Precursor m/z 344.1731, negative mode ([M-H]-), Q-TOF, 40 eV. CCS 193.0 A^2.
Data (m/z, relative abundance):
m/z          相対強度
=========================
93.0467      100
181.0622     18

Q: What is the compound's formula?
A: C17H23N5O3
Q: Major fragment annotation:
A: 93.0467 C5H5N2-
Q: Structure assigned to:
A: 1-[(oxan-4-yl)[3-(propan-2-yl)-1,2,4-oxadiazol-5-yl]methyl]-3-(pyridin-3-yl)urea
Q: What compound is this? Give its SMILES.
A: n1oc(C(NC(=O)Nc2cccnc2)C2CCOCC2)nc1C(C)C
